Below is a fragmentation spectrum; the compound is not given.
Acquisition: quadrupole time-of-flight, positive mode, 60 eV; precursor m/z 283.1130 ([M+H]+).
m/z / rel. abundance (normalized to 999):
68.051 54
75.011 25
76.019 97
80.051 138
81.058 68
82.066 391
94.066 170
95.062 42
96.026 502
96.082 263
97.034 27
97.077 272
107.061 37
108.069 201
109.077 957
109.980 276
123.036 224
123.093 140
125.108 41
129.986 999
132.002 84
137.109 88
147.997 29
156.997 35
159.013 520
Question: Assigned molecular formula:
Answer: C13H16ClFN4
Question: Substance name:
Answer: 3-chloro-N-[(1-ethyl-3,5-dimethyl-1H-pyrazol-4-yl)methyl]-5-fluoropyridin-2-amine
Question: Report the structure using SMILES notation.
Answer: n1c(C)c(CNc2ncc(F)cc2Cl)c(C)n1CC
